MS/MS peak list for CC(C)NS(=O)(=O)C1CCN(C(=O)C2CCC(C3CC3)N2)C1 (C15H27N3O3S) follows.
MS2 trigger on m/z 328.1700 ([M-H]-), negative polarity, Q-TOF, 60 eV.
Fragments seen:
s above 30% of base peak: m/z 63.9628
m 5-30%: m/z 105.9960; 122.0267
